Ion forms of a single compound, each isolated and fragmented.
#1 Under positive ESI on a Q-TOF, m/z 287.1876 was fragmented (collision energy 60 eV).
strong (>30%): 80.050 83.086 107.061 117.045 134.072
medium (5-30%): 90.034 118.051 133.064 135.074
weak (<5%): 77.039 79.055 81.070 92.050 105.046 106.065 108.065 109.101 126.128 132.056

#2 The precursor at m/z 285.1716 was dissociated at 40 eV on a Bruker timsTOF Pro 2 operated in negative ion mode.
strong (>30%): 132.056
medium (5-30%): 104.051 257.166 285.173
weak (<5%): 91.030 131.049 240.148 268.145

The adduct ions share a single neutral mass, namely 286.1803 from 287.1876 as [M+H]+, 286.1789 from 285.1716 as [M-H]-.
{"formula": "C16H22N4O", "fragments": "from the [M+H]+ precursor, 134.072 C7H8N3+, 117.045 C7H5N2+, 107.061 C6H7N2+, 83.086 C6H11+, 80.050 C5H6N+", "smiles": "NC(CC1CCCCC1)C(=O)Nc1ccc2c[nH]nc2c1"}
